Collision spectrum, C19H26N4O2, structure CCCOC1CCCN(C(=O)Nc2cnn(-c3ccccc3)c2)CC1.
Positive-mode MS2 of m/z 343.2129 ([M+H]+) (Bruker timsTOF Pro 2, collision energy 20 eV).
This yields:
88.0396 : 5, 98.0970 : 24, 124.0761 : 4, 130.0870 : 19, 142.0869 : 96, 158.1546 : 2, 184.1338 : 100, 186.0672 : 12, 283.1560 : 21, 343.2131 : 32
